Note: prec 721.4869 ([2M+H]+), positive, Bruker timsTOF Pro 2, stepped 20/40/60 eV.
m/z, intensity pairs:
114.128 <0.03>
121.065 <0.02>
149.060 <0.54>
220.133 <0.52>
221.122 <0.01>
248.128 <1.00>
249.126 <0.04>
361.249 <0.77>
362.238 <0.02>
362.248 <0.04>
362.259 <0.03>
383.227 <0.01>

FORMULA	C21H32N2O3
FRAGMENTS	361.249 C21H33N2O3+; 248.128 C14H18NO3+; 220.133 C13H18NO2+; 149.060 C9H9O2+; 114.128 C7H16N+
SMILES	CCOc1ccccc1C(=O)NC(C(=O)NC1CCCCCC1)C(C)C
